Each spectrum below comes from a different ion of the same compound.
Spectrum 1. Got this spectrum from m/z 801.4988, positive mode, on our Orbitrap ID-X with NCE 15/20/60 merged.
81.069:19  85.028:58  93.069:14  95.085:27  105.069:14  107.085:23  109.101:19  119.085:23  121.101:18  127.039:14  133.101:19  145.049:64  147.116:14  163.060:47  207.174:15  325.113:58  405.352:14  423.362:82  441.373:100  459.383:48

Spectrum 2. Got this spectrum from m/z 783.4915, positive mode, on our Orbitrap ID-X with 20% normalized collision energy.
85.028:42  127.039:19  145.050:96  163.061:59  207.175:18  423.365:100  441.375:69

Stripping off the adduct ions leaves 800.4915 from 801.4988 as [M+H]+; 800.4948 from 783.4915 as [M+H-H2O]+.
formula	C42H72O14
fragments	from the [M+H]+ precursor, 441.373 C30H49O2+, 423.362 C30H47O+, 325.113 C12H21O10+, 145.049 C6H9O4+, 85.028 C4H5O2+
smiles	CC(CCC(OC1OC(CO)C(O)C(O)C1OC1OC(CO)C(O)C(O)C1O)C(C)(C)O)C1CCC2(C)C3CC=C4C(CCC(O)C4(C)C)C3(C)C(O)CC12C
name	Mogroside II-A
